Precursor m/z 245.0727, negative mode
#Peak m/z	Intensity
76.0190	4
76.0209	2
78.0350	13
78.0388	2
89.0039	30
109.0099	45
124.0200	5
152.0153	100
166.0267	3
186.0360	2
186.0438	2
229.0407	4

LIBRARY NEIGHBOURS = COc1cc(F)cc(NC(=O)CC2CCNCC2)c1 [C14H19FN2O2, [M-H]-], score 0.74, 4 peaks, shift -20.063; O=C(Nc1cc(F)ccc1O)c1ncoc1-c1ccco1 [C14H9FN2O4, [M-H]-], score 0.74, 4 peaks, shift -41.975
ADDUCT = [M-H]-
NEUTRAL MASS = 246.0805
FORMULA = C13H11FN2O2
FRAGMENTS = 229.0407 C12H6FN2O2-; 152.0153 C7H3FNO2-; 124.0200 C6H3FNO-; 109.0099 C6H2FO-; 78.0350 C5H4N-; 76.0190 C5H2N-
RDBE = 9
SMILES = c1cc(C(=O)Nc2ccc(F)c(OC)c2)ccn1
NAME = N-(4-fluoro-3-methoxyphenyl)pyridine-4-carboxamide
INSTRUMENT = Bruker timsTOF Pro 2
COLLISION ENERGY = 60 eV
CCS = 154.2
